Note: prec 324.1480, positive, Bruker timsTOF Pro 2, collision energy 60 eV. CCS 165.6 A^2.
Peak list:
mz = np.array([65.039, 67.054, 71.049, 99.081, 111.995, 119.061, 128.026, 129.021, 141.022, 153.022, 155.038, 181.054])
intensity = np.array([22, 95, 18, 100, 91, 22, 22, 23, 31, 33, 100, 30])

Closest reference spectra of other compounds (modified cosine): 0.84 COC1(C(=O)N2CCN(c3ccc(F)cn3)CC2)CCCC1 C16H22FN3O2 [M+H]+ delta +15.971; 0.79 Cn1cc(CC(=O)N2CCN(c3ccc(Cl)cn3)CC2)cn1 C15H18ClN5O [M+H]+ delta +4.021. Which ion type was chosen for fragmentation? [M+H]+. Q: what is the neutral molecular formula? C16H22ClN3O2. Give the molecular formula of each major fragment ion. 181.054 C9H10ClN2+, 155.038 C7H8ClN2+, 153.022 C7H6ClN2+, 141.022 C6H6ClN2+, 129.021 C5H6ClN2+, 111.995 C5H3ClN+, 99.081 C6H11O+, 67.054 C5H7+. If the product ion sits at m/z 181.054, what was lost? C7H13NO2. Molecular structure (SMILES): COCC1(C(=O)N2CCN(c3ncccc3Cl)CC2)CCC1.
